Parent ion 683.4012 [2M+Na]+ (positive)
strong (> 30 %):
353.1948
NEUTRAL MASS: 330.2056
FORMULA: C18H26N4O2
FRAGMENTS: 353.1948 C18H26N4NaO2+
INSTRUMENT: Bruker timsTOF Pro 2
COLLISION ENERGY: 20 eV
CCS: 255.4
